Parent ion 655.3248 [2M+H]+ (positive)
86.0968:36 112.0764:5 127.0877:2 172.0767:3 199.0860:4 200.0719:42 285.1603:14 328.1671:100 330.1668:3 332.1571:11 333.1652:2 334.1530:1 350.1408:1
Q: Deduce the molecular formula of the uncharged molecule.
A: C18H21N3O3
Q: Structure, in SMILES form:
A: CC1CCN(C(=O)NCc2cccc(NC(=O)c3ccco3)c2)C1
Q: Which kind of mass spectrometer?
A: Bruker timsTOF Pro 2
Q: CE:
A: 40 eV
Q: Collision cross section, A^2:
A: 240.8
